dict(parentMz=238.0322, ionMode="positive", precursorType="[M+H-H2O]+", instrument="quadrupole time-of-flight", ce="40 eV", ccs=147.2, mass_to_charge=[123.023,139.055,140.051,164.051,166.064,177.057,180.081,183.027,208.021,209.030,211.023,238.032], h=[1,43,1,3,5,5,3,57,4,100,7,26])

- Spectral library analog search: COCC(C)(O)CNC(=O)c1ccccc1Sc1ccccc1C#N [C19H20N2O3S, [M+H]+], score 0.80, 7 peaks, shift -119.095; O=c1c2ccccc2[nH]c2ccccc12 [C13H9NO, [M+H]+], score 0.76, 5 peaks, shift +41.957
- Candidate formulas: C14H9NO2S (+0.3 ppm), C7H9N7S2 (-2.3 ppm), C5H9F4NO6 (-4.4 ppm); 28 CHNOPSFCl formulas within 10 ppm
- Formula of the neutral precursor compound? C14H9NO2S
- Key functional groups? carboxylic acid; nitrile; benzene ring
- 2D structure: N#Cc1ccc(Sc2ccccc2C(=O)O)cc1
- Common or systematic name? 2-[(4-cyanophenyl)sulfanyl]benzoic acid
